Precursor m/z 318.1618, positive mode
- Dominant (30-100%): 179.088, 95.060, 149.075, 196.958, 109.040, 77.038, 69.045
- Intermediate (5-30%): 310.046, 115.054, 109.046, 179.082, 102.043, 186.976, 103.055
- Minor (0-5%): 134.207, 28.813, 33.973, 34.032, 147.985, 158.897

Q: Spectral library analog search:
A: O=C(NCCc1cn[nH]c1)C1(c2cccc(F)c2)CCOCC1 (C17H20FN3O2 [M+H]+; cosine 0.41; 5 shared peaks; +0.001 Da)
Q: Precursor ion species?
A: [M+H]+
Q: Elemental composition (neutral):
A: C17H20FN3O2
Q: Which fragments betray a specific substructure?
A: 109.046 = fluorobenzyl; 77.038 = phenyl
Q: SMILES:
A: C1COCCC1(NC(=O)C(C)n1cccn1)c1ccc(F)cc1
Q: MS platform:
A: Bruker timsTOF Pro 2
Q: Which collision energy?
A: stepped 20/40/60 eV
Q: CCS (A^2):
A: 243.7
